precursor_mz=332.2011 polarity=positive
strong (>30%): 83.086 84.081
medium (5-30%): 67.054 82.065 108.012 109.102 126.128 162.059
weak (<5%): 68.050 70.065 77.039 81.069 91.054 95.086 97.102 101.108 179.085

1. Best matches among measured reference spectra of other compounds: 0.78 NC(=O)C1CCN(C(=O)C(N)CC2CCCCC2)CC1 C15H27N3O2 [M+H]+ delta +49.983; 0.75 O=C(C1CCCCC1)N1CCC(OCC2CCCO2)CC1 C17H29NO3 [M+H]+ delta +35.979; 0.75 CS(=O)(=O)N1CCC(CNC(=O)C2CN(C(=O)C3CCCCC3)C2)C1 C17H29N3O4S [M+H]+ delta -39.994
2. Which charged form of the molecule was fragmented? [M+H]+
3. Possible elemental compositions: C15H29N3O3S (+2.6 ppm), C13H26FN7S (-4.9 ppm), C17H27F2NO3 (-6.3 ppm); 23 CHNOPSFCl formulas within 10 ppm
4. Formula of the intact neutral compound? C15H29N3O3S
5. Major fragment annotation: 162.059 C6H12NO2S+; 126.128 C8H16N+; 109.102 C8H13+; 108.012 C2H6NO2S+; 84.081 C5H10N+; 83.086 C6H11+; 82.065 C5H8N+; 67.054 C5H7+
6. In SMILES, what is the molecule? S(C)(=O)(=O)N1CCC(CNC(=O)C(N)CC2CCCCC2)C1
7. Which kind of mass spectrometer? Bruker timsTOF Pro 2
8. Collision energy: 60 eV
9. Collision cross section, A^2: 179.2
